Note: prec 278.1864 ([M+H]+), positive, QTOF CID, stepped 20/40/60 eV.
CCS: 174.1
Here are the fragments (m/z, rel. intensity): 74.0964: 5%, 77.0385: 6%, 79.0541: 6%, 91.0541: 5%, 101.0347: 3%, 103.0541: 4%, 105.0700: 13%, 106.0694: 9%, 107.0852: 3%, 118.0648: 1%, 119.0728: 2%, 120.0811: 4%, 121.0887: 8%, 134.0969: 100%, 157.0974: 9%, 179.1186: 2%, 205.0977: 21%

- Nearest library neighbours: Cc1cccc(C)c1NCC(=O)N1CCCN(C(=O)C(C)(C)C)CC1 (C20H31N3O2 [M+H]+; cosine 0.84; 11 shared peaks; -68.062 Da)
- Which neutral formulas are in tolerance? C15H23N3O2 (+0.3 ppm), C10H24ClN7 (+3.4 ppm), C12H24FN3O3 (-3.8 ppm), C8H20FN9O (+5.9 ppm); 8 CHNOPSFCl formulas within 10 ppm
- Provide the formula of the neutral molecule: C15H23N3O2
- Peak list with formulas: 205.0977 C11H13N2O2+, 134.0969 C9H12N+, 105.0700 C8H9+
- Propose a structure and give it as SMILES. Cc1ccc(NCC(=O)NC(=O)NCC(C)C)c(C)c1
- Give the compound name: 1-{2-[(2,4-dimethylphenyl)amino]acetyl}-3-(2-methylpropyl)urea
